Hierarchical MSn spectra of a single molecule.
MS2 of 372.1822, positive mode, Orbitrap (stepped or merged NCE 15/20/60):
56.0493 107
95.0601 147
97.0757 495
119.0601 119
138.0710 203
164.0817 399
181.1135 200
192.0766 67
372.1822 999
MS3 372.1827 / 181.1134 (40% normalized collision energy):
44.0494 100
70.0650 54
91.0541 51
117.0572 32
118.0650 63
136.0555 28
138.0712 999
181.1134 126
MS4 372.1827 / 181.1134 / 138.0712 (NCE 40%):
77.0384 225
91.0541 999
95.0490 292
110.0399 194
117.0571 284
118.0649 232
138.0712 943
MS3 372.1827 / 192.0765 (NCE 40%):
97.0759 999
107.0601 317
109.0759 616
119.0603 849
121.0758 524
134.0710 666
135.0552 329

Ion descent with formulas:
C19H23FN5O2+, minus C9H9N3O2 gives C10H14FN2+, minus C2H5N gives C8H9FN+
C19H23FN5O2+, minus C10H13FN2 gives C9H10N3O2+
{"adduct": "[M+H]+", "formula": "C19H22FN5O2", "smiles": "O=C1NCCCc2nn(CC(=O)N3CCN(c4ccccc4F)CC3)cc21"}
